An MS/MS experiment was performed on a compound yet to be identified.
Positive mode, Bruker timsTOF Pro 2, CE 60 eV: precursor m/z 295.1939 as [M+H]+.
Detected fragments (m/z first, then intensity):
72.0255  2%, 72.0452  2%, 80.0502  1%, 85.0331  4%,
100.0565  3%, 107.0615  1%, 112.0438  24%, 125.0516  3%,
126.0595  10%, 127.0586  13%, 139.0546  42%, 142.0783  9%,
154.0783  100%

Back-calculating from [M+H]+, 295.1939 - 1.0073 yields a neutral mass of 294.1866 Da.
Mass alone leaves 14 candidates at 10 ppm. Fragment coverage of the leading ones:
C15H23FN4O +3.5 ppm, 92%
C18H22N4 +7.4 ppm, 52%
C8H20F2N10 +8.8 ppm, 44%
The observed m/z 112.0438 matches C5H5FN2+, which is contained in C15H23FN4O and absent from C18H22N4.
Scoring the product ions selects C15H23FN4O (mass error +3.5 ppm, RDBE 6).
Working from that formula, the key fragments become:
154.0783 C7H9FN3+, loss of C8H15NO
142.0783 C6H9FN3+, loss of C9H15NO
126.0595 C6H7FN2+, loss of C9H17N2O
125.0516 C6H6FN2+, loss of C9H18N2O
112.0438 C5H5FN2+, loss of C10H19N2O
Interpreted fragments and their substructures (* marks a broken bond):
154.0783 *CNc1ncnc(CC)c1F
142.0783 *Nc1ncnc(CC)c1F
126.0595 *c1ncnc(CC)c1F
125.0516 *c1ncnc(CC)c1F
Spectrum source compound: O=C(CCNc1ncnc(CC)c1F)NC1CCCCC1, C15H23FN4O.
